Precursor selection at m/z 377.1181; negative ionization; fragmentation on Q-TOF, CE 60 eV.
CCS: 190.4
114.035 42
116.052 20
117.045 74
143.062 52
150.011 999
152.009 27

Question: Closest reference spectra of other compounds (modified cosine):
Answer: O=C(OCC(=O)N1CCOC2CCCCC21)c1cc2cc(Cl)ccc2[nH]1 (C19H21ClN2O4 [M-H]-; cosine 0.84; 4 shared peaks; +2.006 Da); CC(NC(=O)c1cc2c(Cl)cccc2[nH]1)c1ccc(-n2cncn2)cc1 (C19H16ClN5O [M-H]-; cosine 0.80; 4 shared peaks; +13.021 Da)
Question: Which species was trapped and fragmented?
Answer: [M-H]-
Question: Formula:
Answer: C21H19ClN4O
Question: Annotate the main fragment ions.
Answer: 150.011 C8H5ClN-; 143.062 C9H7N2-; 117.045 C7H5N2-
Question: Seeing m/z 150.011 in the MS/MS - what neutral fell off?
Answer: C13H13N3O
Question: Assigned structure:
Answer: N#Cc1ccccc1N1CCCN(C(=O)c2cc3cc(Cl)ccc3[nH]2)CC1
